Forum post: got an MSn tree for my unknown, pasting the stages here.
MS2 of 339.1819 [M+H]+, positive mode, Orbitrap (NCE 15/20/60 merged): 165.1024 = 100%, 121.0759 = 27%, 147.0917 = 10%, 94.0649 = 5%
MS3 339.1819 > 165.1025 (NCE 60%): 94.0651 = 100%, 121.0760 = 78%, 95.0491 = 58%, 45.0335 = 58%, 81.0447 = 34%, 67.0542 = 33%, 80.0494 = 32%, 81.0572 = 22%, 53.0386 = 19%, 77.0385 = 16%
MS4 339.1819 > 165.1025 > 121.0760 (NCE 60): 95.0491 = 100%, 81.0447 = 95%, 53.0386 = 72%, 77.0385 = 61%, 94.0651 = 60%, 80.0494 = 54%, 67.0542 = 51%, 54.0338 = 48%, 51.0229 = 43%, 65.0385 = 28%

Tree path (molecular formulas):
C19H23N4O2+ -(C10H10N2O)-> C9H13N2O+ -(C2H4O)-> C7H9N2+
{"formula": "C19H22N4O2", "smiles": "Cc1ccc2[nH]c(C(=O)NC3CCCc4c3cnn4CCO)cc2c1"}
